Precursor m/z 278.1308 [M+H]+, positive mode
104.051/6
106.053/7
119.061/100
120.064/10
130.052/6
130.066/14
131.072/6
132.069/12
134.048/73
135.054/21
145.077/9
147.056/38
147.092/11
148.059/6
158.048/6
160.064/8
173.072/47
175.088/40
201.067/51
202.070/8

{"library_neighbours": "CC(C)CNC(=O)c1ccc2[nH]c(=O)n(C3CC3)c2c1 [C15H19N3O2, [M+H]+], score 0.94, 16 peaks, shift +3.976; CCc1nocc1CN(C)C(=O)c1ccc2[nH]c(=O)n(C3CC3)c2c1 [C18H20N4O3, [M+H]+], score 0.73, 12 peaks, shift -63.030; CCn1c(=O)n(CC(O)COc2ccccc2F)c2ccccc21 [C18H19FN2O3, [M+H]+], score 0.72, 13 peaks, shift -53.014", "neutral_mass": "277.1227", "candidate_formulas": "C14H16FN3O2 (+3.1 ppm), C13H21ClFNO2 (-3.5 ppm), C11H20FN3O2S (-9.0 ppm), C9H14F3N7 (-9.9 ppm); 19 CHNOPSFCl formulas within 10 ppm", "formula": "C14H16FN3O2", "fragments": "201.067 C11H9N2O2+; 147.092 C9H11N2+; 145.077 C9H9N2+; 132.069 C8H8N2+; 106.053 C6H6N2+", "smiles": "O=C(NCCCF)c1ccc2[nH]c(=O)n(C3CC3)c2c1", "instrument": "Bruker timsTOF Pro 2", "collision_energy": "40 eV", "ccs": "164.9"}
